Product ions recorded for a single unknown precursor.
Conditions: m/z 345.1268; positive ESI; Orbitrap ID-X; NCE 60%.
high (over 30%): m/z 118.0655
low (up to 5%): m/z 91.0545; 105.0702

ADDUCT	[M+H]+
FRAGMENTS	118.0655 C8H8N+
FORMULA	C18H20N2O3S
SMILES	CNC(=O)C1Cc2ccccc2N1S(=O)(=O)c1ccc(C)cc1C
